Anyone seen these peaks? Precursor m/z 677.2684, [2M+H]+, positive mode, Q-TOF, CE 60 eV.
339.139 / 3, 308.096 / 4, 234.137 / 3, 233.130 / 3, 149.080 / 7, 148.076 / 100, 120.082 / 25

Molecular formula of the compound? C16H22N2O4S. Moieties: amide; sulfone; benzene ring. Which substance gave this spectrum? 4-{[2-(cyclopropanesulfonyl)-2-methylpropanamido]methyl}-N-methylbenzamide. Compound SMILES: CNC(=O)c1ccc(CNC(=O)C(C)(C)S(=O)(=O)C2CC2)cc1.
